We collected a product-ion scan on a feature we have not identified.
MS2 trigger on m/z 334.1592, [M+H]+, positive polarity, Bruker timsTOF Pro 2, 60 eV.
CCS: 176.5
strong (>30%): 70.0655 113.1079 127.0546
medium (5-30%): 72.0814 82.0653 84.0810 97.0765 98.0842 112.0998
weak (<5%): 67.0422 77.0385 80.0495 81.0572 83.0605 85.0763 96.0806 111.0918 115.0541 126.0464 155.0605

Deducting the [M+H]+ adduct from the precursor gives 334.1592 - 1.0073 = 333.1519 Da.
Against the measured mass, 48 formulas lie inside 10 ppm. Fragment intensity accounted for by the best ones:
C15H17F2N7 +1.7 ppm, 100%
C8H25FN7O2PS +2.1 ppm, 98%
C17H23N3O2S +2.5 ppm, 100%
C9H19F4N7O2 -5.1 ppm, 96%
C8H22F2N7O3P +8.8 ppm, 98%
Both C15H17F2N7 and C17H23N3O2S rationalize the MS/MS pattern to the same extent, and the correct formula is C17H23N3O2S (+2.5 ppm, RDBE 8).
Fragment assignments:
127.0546 C10H7+, loss of C7H17N3O2S
113.1079 C6H13N2+, loss of C11H11NO2S
112.0998 C6H12N2+, loss of C11H12NO2S
98.0842 C5H10N2+, loss of C12H14NO2S
97.0765 C5H9N2+, loss of C12H15NO2S
84.0810 C5H10N+, loss of C12H14N2O2S
82.0653 C5H8N+, loss of C12H16N2O2S
72.0814 C4H10N+, loss of C13H14N2O2S
70.0655 C4H8N+, loss of C13H16N2O2S
Substructure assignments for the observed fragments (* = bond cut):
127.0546 *c1cccc2ccccc12
113.1079 *C1CN(C)CCN1C
112.0998 *C1CN(C)CCN1C
72.0814 *CCN(C)C*
Matched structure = N-[(1,4-dimethylpiperazin-2-yl)methyl]naphthalene-1-sulfonamide, C17H23N3O2S, N1(C)CCN(C)CC1CNS(=O)(=O)c1cccc2ccccc12
